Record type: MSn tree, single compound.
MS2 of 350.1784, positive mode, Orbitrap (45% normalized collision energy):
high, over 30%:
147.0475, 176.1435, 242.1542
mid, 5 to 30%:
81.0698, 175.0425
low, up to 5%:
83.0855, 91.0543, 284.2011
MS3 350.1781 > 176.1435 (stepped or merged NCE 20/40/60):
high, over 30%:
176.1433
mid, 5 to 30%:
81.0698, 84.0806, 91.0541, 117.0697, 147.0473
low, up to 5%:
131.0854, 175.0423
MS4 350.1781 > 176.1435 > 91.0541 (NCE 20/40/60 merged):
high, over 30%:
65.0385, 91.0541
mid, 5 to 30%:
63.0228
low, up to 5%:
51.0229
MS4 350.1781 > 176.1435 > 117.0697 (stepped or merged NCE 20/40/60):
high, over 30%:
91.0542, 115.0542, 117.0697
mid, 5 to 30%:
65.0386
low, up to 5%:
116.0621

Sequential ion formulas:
C19H28NO3S+ -(C7H10O3S)-> C12H18N+ -(C5H11N)-> C7H7+
C19H28NO3S+ -(C7H10O3S)-> C12H18N+ -(C3H9N)-> C9H9+
Question: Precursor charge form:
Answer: [M+H]+
Question: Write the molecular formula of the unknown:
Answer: C19H27NO3S
Question: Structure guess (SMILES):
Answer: O=C(CC1CCCS(=O)(=O)C1)N1CCC(Cc2ccccc2)CC1
